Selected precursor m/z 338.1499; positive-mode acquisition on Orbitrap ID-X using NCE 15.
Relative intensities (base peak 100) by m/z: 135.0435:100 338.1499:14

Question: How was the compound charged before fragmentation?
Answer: [M+H]+
Question: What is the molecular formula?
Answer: C19H19N3O3
Question: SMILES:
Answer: c1(C)cc(C)ccc1Cc1nnc(NC(=O)c2ccc(OC)cc2)o1
